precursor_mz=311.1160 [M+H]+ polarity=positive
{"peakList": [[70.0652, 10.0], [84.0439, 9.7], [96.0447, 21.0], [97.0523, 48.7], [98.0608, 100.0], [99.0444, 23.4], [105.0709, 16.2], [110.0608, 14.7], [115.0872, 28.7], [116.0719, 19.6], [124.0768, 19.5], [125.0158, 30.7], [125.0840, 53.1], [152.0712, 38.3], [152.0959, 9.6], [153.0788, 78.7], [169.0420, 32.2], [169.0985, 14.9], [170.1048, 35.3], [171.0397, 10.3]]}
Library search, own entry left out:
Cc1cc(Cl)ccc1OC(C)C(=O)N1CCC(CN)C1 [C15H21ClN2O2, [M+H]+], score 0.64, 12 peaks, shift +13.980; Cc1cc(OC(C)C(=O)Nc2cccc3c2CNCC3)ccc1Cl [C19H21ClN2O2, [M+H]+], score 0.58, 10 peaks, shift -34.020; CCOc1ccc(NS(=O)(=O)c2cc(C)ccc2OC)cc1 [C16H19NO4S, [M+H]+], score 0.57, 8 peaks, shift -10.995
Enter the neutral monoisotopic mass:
310.1084
Candidate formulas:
C15H19ClN2O3 (+1.0 ppm), C14H19N2O4P (+1.5 ppm), C10H20Cl2N6O (+3.7 ppm), C9H20ClN6O2P (+4.3 ppm), C11H15ClN8O (+9.6 ppm); 45 CHNOPSFCl formulas within 10 ppm
Neutral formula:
C15H19ClN2O3
Structure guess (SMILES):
Cc1cc(Cl)ccc1OC(C)C(=O)NC1CCC(=O)NC1
Which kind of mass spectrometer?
Bruker timsTOF Pro 2
CE:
40 eV
Collision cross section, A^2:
169.1
